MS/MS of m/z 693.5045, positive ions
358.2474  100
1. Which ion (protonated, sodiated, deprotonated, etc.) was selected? [2M+Na]+
2. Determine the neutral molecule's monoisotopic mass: 335.2573
3. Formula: C19H33N3O2
4. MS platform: Bruker timsTOF Pro 2
5. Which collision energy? 40 eV
6. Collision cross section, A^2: 285.3
